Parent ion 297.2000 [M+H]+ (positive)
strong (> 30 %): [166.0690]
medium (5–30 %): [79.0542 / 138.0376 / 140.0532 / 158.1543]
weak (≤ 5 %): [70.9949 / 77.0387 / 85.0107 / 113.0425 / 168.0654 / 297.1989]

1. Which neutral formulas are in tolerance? C16H28N2OS (+1.7 ppm), C13H26F2N2O3 (+5.3 ppm), C9H25FN8S (+6.9 ppm), C18H26F2O (-8.3 ppm), C8H25ClN10 (-8.4 ppm); 14 CHNOPSFCl formulas within 10 ppm
2. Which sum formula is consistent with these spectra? C16H28N2OS
3. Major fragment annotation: 166.0690 C9H12NS+; 158.1543 C9H20NO+; 140.0532 C7H10NS+; 138.0376 C7H8NS+; 79.0542 C6H7+
4. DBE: 4
5. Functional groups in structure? alcohol, secondary amine, thiazole
6. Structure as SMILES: CC(C)CCC(CO)NC(C)c1nc2c(s1)CCCC2
7. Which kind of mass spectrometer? Bruker timsTOF Pro 2
8. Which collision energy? stepped 20/40/60 eV
9. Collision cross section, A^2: 175.6
